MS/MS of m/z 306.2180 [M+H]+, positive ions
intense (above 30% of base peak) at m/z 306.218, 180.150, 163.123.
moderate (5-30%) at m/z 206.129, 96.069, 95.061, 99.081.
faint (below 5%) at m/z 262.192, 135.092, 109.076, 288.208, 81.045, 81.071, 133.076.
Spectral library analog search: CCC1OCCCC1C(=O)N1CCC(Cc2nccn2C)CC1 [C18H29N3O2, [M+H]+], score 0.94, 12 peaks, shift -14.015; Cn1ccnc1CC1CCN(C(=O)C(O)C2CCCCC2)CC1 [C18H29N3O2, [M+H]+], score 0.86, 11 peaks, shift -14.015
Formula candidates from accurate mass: C17H27N3O2 (+1.3 ppm), C12H28ClN7 (+4.1 ppm), C10H24FN9O (+6.4 ppm), C15H26F3N3 (+9.3 ppm); 9 CHNOPSFCl formulas within 10 ppm
Which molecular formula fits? C17H27N3O2
Write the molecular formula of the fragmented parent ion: C17H28N3O2+
Annotate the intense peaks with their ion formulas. 206.129 C11H16N3O+; 180.150 C10H18N3+; 163.123 C10H15N2+
Double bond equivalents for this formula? 6
Canonical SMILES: CC1OCCCC1C(=O)N1CCC(Cc2nccn2C)CC1
Instrument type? Bruker timsTOF Pro 2
Collision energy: stepped 20/40/60 eV
CCS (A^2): 173.1
